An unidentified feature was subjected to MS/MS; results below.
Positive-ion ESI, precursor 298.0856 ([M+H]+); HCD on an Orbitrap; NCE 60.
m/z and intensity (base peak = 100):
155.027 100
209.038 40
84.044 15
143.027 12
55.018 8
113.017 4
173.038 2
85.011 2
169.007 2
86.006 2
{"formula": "C12H15N3O4S", "smiles": "CC(=O)N1CC(C(=O)Nc2ncc(C3(O)COC3)s2)C1"}
